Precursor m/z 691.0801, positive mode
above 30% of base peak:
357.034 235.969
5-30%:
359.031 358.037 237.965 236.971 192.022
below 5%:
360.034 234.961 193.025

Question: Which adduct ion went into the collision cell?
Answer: [2M+Na]+
Question: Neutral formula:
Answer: C15H14N2O3S2
Question: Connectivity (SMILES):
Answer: COc1cccc(CS(=O)Cc2noc(-c3ccsc3)n2)c1
Question: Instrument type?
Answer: Bruker timsTOF Pro 2
Question: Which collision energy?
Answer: 40 eV
Question: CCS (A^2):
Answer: 248.5
